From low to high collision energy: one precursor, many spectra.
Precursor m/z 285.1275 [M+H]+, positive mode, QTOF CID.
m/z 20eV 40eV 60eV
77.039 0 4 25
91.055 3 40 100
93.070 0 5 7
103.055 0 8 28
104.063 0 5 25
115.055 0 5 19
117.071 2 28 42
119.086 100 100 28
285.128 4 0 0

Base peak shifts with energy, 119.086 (C9H11+) first, then 91.055 (C7H7+) at the top of the ramp.
Fragments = 119.086 C9H11+, 117.071 C9H9+, 115.055 C9H7+, 104.063 C8H8+, 103.055 C8H7+, 91.055 C7H7+, 77.039 C6H5+
Formula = C13H20N2O3S
Smiles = Cc1ccccc1CCNS(=O)(=O)N1CCOCC1
